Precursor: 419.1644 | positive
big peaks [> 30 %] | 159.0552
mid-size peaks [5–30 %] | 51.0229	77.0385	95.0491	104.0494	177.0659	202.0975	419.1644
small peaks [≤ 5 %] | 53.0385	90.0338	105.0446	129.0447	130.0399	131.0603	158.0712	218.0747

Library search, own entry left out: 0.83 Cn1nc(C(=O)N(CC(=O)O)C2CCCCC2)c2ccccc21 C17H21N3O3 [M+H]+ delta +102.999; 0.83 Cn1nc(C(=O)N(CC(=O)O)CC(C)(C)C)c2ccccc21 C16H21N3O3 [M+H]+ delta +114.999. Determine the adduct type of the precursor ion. [M+H]+. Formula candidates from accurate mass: C11H22ClF3N10O2 (+0.8 ppm), C22H22N6OS (-1.1 ppm), C24H23ClN4O (+2.6 ppm), C18H30ClF3O3S (+3.6 ppm); 85 CHNOPSFCl formulas within 5 ppm. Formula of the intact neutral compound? C22H22N6OS. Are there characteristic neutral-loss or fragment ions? 77.0385 = phenyl. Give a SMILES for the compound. Cc1csc(-c2ccc(N3CCN(C(=O)c4nn(C)c5ccccc45)CC3)nc2)n1. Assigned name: 1-METHYL-3-{4-[5-(4-METHYL-1,3-THIAZOL-2-YL)PYRIDIN-2-YL]PIPERAZINE-1-CARBONYL}-1H-INDAZOLE. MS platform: Orbitrap ID-X, MSn scans merged into one pseudo-MS2. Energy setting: stepped or merged NCE 20/30/40/45/60.
